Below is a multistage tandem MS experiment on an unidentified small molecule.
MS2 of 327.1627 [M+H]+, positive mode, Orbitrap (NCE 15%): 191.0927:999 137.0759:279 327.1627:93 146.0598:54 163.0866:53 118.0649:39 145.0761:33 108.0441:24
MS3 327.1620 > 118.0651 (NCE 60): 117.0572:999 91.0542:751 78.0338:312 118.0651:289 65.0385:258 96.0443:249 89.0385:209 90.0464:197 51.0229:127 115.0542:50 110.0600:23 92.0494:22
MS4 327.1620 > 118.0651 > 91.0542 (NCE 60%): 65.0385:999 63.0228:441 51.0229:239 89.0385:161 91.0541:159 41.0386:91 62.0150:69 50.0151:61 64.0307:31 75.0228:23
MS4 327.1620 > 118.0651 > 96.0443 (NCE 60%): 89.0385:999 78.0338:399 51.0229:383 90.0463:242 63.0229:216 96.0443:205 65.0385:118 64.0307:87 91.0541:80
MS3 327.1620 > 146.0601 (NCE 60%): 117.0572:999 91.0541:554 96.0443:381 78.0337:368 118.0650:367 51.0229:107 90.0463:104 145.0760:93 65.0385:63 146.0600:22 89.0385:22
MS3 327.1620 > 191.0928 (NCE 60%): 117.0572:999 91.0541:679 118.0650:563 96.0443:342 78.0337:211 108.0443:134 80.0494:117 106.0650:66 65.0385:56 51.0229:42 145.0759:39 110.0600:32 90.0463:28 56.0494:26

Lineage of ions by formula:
C18H20FN4O+ -(C9H9F)-> C9H11N4O+
{"formula": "C18H19FN4O", "smiles": "Cc1cc(F)ccc1C(C)n1cc(CC(O)c2ccccn2)nn1"}
